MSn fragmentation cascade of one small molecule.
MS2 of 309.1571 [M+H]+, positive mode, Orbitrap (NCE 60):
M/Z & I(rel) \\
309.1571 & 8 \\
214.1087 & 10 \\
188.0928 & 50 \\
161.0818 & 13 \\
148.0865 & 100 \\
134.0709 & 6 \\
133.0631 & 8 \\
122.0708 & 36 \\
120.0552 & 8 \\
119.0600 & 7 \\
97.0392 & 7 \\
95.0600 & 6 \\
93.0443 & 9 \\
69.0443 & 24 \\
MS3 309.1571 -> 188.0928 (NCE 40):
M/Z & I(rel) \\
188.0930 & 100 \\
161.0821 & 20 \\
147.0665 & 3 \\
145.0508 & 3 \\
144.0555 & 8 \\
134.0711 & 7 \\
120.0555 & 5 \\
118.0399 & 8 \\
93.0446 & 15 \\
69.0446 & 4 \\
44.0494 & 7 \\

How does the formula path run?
C15H17N8+ -(C6H7N3)-> C9H10N5+
formula	C15H16N8
smiles	c1cnc(N2CCN(c3cc(-n4ccnc4)ncn3)CC2)nc1
name	4-(1H-imidazol-1-yl)-6-[4-(pyrimidin-2-yl)piperazin-1-yl]pyrimidine
